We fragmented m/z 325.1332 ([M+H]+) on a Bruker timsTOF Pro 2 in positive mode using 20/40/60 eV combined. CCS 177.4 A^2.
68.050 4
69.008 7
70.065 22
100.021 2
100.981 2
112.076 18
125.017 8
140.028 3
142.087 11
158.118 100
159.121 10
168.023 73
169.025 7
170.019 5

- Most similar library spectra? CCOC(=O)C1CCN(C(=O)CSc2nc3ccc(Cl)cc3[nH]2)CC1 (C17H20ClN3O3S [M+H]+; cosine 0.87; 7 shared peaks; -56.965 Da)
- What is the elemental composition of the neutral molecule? C14H20N4O3S
- Number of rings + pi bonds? 7
- Does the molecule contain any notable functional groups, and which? ester; urea
- What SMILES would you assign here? C1(N(CCC(=O)OCC)C(=O)Nc2nnc(C3CC3)s2)CC1
- What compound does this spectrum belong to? ethyl 3-{cyclopropyl[(5-cyclopropyl-1,3,4-thiadiazol-2-yl)carbamoyl]amino}propanoate
